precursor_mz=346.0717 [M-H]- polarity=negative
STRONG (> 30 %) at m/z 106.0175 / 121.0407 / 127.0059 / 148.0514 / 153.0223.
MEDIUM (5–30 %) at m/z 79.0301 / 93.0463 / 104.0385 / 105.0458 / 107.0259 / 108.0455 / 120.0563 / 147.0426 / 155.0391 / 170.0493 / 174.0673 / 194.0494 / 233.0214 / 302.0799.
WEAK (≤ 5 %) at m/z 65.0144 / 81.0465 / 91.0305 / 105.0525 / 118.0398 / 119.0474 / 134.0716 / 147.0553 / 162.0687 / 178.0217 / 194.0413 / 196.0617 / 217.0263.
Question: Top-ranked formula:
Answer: C15H14ClN5O3
Question: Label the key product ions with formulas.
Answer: 174.0673 C9H8N3O-; 153.0223 C7H6ClN2-; 148.0514 C7H6N3O-; 127.0059 C5H4ClN2-; 105.0458 C6H5N2-; 104.0385 C6H4N2-; 93.0463 C5H5N2-; 79.0301 C4H3N2-
Question: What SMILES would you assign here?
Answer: C1CN(C(=O)c2cnc(C(=O)O)cn2)CCN1c1ccc(Cl)cn1
Question: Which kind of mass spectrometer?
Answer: Bruker timsTOF Pro 2
Question: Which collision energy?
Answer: 40 eV
Question: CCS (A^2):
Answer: 194.0
